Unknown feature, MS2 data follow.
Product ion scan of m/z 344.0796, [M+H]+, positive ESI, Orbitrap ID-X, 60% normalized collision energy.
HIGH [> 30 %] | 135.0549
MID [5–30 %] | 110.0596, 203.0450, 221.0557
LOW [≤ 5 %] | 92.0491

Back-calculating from [M+H]+, 344.0796 - 1.0073 yields a neutral mass of 343.0723 Da.
How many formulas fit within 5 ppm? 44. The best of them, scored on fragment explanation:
C17H14ClN3O3 -0.1 ppm, 100%
C16H14N3O4P +0.4 ppm, 100%
C12H11F2N5O5 -1.5 ppm, 100%
Although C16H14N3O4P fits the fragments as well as C17H14ClN3O3 does, the formula is C17H14ClN3O3 (-0.1 ppm, RDBE 12).
Given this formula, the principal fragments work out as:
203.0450 C10H7N2O3+, loss of C7H8ClN
135.0549 C7H7N2O+, loss of C10H8ClNO2
Fragment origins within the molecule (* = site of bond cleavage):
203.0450 *C(=O)c1c(O)nc2cc(C)ccn2c1=O
Note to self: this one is Cc1ccn2c(=O)c(C(=O)NCc3ccccc3Cl)c(O)nc2c1, C17H14ClN3O3.
